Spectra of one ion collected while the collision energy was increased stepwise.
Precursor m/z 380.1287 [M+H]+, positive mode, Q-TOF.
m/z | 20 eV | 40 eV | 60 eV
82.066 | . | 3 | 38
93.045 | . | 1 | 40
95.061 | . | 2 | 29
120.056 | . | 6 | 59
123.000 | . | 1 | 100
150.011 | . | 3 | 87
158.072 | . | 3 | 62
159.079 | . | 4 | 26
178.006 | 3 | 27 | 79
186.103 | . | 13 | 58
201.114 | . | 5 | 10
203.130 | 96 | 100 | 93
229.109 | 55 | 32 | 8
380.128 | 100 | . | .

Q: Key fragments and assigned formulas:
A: 229.109 C12H13N4O+; 203.130 C11H15N4+; 186.103 C11H12N3+; 178.006 C9H5ClNO+; 158.072 C9H8N3+; 150.011 C8H5ClN+; 120.056 C6H6N3+; 82.066 C5H8N+
Q: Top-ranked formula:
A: C20H18ClN5O
Q: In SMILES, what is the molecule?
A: O=C(c1cc2cc(Cl)ccc2[nH]1)N1CCC(c2nnc3ccccn23)CC1
Q: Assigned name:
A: 5-chloro-2-(4-{[1,2,4]triazolo[4,3-a]pyridin-3-yl}piperidine-1-carbonyl)-1H-indole
